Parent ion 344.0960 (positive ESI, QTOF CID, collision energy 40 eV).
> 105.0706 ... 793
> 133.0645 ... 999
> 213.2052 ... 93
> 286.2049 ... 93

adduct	[M+H]+
formula	C14H22BrN3O2
precursor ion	C14H23BrN3O2+
smiles	O=C(NCCC(=O)NC(C)C)c1cc(Br)cn1C(C)C
